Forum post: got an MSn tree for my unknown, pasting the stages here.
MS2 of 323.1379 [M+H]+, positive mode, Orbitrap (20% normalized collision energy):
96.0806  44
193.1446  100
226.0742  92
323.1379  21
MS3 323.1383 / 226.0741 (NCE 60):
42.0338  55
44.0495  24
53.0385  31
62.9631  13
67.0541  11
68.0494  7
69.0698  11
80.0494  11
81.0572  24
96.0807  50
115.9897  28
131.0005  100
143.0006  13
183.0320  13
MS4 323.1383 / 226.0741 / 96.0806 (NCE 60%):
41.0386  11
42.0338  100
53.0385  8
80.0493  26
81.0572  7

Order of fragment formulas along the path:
C14H20ClN6O+, minus C4H7N3 gives C10H13ClN3O+, minus C4H3ClN2O gives C6H10N+
FORMULA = C14H19ClN6O
SMILES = Cc1nnc(CN2CCC(Oc3ncc(Cl)cn3)CC2)n1C
